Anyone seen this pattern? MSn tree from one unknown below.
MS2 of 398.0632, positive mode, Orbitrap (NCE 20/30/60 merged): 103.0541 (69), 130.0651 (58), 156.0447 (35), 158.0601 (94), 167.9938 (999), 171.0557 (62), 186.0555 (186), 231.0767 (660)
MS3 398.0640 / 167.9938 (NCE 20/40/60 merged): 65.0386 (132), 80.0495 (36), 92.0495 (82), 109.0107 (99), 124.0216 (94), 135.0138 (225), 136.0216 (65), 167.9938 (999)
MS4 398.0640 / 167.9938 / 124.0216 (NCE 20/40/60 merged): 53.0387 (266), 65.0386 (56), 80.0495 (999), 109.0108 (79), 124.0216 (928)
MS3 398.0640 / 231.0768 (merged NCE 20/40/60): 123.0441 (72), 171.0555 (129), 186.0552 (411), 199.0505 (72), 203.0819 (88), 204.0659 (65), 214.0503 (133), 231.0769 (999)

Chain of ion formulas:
C19H16N3O3S2+, minus C12H10N2O3 gives C7H6NS2+, minus CS gives C6H6NS+
C19H16N3O3S2+, minus C7H5NS2 gives C12H11N2O3+
{"adduct": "[M+H]+", "formula": "C19H15N3O3S2", "name": "Tyrphostin AG 825", "smiles": "COc1cc(C=C(C#N)C(N)=O)cc(CSc2nc3ccccc3s2)c1O"}
